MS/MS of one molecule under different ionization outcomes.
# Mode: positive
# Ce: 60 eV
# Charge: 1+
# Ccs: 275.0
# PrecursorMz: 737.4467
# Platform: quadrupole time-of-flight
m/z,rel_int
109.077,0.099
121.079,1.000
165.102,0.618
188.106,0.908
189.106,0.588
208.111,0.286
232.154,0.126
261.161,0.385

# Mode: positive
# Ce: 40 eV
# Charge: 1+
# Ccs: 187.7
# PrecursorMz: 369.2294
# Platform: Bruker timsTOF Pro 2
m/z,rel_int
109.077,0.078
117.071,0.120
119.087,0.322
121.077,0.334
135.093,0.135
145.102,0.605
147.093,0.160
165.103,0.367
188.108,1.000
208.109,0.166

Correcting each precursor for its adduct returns 368.2197 from 737.4467 as [2M+H]+, 368.2221 from 369.2294 as [M+H]+.
formula: C21H28N4O2
fragments: from the [2M+H]+ precursor, 261.161 C15H21N2O2+; 188.106 C12H14NO+; 165.102 C9H13N2O+; 109.077 C6H9N2+
smiles: Cn1nccc1C1CC(NC(=O)N2CCCc3ccccc3CC2)CCO1
name: N-[2-(1-methyl-1H-pyrazol-5-yl)oxan-4-yl]-1,2,3,4,5,6-hexahydro-3-benzazocine-3-carboxamide
